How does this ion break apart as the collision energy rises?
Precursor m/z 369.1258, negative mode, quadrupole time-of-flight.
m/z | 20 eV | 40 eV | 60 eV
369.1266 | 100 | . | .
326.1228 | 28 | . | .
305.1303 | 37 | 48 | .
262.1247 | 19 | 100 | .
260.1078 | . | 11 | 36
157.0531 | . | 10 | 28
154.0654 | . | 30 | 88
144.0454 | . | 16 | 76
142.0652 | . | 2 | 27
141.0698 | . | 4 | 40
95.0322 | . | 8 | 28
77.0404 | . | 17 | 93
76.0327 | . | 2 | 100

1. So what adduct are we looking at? [M-H]-
2. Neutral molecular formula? C20H19FN2O4
3. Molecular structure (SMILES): NC(=O)C1(c2ccccc2)CCN(C(=O)c2ccc(C(=O)O)cc2F)CC1
